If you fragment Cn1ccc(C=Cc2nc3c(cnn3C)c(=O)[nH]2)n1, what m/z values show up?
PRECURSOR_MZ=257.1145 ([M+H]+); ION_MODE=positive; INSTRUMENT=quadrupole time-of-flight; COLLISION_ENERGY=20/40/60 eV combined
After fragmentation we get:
"80.0501","4"
"107.0611","13" [C6H7N2+]
"124.0513","19"
"134.0719","12"
"135.0568","35"
"214.1096","17"
"239.1044","2" [C12H11N6+]
"257.1149","100" [C12H13N6O+]
